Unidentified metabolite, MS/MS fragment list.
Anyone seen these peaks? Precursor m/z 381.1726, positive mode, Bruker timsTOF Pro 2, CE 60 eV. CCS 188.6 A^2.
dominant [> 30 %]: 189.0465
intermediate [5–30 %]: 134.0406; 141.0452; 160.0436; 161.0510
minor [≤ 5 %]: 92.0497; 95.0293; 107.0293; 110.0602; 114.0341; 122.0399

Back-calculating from [M+H]+, 381.1726 - 1.0073 yields a neutral mass of 380.1653 Da.
Filtering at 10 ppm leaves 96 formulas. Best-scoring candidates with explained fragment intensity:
C21H21FN4O2 +1.2 ppm, 100%
C18H22F2N4O3 -1.8 ppm, 100%
C19H26FN2O3P -3.1 ppm, 100%
C20H26ClFN2O2 -3.6 ppm, 100%
Peak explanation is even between C21H21FN4O2 and C18H22F2N4O3. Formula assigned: C21H21FN4O2 (+1.2 ppm, RDBE 13).
Proposed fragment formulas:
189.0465 C10H6FN2O+, loss of C11H16N2O
161.0510 C9H6FN2+, loss of C12H16N2O2
160.0436 C9H5FN2+, loss of C12H17N2O2
141.0452 C9H5N2+, loss of C12H17FN2O2
The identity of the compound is Cc1cccnc1OC1CCN(C(=O)c2ccn(-c3ccccc3F)n2)CC1, formula C21H21FN4O2.
